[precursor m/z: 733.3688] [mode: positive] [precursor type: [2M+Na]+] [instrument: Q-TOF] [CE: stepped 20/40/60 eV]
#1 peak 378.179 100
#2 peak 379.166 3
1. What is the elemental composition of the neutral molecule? C20H25N3O3
2. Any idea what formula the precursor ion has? C40H50N6NaO6+
3. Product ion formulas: 378.179 C20H25N3NaO3+
